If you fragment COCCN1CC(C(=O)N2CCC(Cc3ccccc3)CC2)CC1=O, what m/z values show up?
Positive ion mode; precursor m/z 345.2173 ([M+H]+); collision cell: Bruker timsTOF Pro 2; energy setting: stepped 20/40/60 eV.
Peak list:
- LOW ABUNDANCE (≤ 5 %): 284.165
- LESS ABUNDANT (5–30 %): 82.066,91.055,117.070,176.144,188.144,230.154
- ABUNDANT (> 30 %): 88.076,110.061,258.149,313.192,345.218
CCS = 190.4
